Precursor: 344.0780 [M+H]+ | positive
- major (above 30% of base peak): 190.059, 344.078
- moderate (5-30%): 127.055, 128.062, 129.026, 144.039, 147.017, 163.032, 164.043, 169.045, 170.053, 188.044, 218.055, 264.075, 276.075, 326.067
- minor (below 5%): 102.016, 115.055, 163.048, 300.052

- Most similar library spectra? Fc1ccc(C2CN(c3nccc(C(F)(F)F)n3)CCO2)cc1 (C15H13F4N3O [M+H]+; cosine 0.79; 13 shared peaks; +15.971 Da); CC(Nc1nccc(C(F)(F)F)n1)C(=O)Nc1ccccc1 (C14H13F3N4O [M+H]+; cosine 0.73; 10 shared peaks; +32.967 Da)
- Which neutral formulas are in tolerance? C15H13ClF3N3O (+2.3 ppm), C9H18Cl2F3N3O3 (+8.7 ppm), C10H15F6NO3S (+8.9 ppm); 91 CHNOPSFCl formulas within 10 ppm
- Deduce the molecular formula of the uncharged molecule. C15H13ClF3N3O
- Formula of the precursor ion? C15H14ClF3N3O+
- Identify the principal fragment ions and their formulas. 326.067 C15H12ClF3N3+; 276.075 C14H9F3N3+; 190.059 C7H7F3N3+; 188.044 C7H5F3N3+; 170.053 C7H6F2N3+; 164.043 C5H5F3N3+; 147.017 C5H2F3N2+; 127.055 C10H7+
- Characteristic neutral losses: H2O (water) to 326.067
- Structure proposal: C1CN(c2nccc(C(F)(F)F)n2)CC(c2cccc(Cl)c2)O1
- Instrument: Bruker timsTOF Pro 2
- CE: 20/40/60 eV combined
- Collision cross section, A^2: 174.8
